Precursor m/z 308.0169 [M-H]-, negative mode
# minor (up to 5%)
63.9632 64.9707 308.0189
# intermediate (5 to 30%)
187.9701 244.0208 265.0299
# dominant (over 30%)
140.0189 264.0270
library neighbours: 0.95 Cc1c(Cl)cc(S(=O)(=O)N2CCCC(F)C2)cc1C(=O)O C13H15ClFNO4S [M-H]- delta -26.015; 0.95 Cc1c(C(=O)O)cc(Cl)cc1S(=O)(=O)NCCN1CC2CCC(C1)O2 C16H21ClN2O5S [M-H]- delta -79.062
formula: C11H13ClFNO4S
smiles: Cc1c(Cl)cc(S(=O)(=O)N(C)CCF)cc1C(=O)O
instrument: Bruker timsTOF Pro 2
collision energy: 20/40/60 eV combined
ccs: 165.6
